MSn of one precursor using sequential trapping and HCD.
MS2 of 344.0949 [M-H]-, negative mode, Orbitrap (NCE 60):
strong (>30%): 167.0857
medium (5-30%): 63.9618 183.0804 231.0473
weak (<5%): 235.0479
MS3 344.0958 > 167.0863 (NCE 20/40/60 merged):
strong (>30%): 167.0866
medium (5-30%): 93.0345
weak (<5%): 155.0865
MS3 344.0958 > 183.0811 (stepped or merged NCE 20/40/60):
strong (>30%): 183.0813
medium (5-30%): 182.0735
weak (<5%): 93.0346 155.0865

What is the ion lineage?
C18H18NO4S- -(C5H7NO4S)-> C13H11-
formula	C18H19NO4S
smiles	Cc1ccc(-c2ccc(S(=O)(=O)N3CCCC3C(=O)O)cc2)cc1
